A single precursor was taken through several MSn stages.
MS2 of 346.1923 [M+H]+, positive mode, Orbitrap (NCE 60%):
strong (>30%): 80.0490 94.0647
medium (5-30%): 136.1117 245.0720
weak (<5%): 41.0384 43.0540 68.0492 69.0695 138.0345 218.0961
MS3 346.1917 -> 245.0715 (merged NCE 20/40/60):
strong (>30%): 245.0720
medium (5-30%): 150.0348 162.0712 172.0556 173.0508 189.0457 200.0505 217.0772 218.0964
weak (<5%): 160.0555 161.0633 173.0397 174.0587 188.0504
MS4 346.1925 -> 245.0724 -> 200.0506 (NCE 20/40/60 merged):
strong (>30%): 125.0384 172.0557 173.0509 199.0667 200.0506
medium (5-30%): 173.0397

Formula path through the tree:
C19H25FN3O2+ -(C6H15N)-> C13H10FN2O2+ -(CH3NO)-> C12H7FNO+
1. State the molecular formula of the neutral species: C19H24FN3O2
2. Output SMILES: CC(C)CC(C(=O)Nc1ccc(F)c(C(=O)N(C)C)c1)n1cccc1
